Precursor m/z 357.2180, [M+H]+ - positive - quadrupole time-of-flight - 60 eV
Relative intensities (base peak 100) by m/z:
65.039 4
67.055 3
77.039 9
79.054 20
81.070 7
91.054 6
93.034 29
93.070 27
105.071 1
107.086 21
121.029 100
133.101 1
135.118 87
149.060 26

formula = C21H28N2O3
fragments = 149.060 C9H9O2+, 135.118 C10H15+, 121.029 C7H5O2+, 93.070 C7H9+, 93.034 C6H5O+
smiles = CCOc1ccc(C(=O)NCC(=O)NC23CC4CC(CC(C4)C2)C3)cc1
